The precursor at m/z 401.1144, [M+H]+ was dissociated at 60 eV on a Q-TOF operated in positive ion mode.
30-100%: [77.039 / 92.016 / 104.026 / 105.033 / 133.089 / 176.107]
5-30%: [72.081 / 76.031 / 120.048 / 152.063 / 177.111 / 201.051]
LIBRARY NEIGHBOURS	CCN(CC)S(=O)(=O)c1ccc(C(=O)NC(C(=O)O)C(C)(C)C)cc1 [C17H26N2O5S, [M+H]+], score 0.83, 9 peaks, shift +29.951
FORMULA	C18H19F3N2O3S
GROUPS	amide, sulfonamide, benzene ring, trifluoromethyl
SMILES	CCN(CC)S(=O)(=O)c1ccc(C(=O)Nc2cccc(C(F)(F)F)c2)cc1
